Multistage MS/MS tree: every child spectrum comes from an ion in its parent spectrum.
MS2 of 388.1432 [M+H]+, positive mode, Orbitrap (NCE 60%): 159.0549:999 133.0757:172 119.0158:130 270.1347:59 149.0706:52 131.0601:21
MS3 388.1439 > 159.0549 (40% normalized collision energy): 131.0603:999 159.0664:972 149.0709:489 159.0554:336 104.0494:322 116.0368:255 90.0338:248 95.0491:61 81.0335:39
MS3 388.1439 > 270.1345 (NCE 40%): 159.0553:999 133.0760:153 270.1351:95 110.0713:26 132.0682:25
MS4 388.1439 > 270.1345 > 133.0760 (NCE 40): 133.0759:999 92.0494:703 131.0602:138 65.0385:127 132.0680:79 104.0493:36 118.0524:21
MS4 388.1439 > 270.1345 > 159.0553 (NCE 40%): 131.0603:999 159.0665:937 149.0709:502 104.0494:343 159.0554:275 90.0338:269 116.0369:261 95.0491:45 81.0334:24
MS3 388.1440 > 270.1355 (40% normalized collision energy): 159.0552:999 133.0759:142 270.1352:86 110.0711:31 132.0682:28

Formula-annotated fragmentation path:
C18H22N5O3S+ -(C4H6O2S)-> C14H16N5O+ -(C6H7N3O)-> C8H9N2+
C18H22N5O3S+ -(C4H6O2S)-> C14H16N5O+ -(C5H9N3)-> C9H7N2O+
Formula: C18H21N5O3S
Smiles: c1(C(=O)Nc2c(C)nn(C3CCS(=O)(=O)C3)c2C)ccc2c(c1)ncn2C
